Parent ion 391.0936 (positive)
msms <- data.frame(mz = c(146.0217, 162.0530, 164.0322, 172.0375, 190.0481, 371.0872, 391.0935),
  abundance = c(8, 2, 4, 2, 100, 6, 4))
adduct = [M+H]+
candidate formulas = C16H17F3N2O4S (+0.5 ppm), C19H16F6S (-3.5 ppm), C14H22F3O5PS (-3.7 ppm), C12H24FN2O5PS2 (+3.8 ppm), C18H18ClF3O4 (+4.5 ppm); 196 CHNOPSFCl formulas within 10 ppm
formula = C16H17F3N2O4S
precursor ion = C16H18F3N2O4S+
rdbe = 8
smiles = c1cc(OCCn2cc(C(F)(F)F)ccc2=O)ccc1S(=O)(=O)N(C)C
instrument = Bruker timsTOF Pro 2
collision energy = stepped 20/40/60 eV
ccs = 176.1
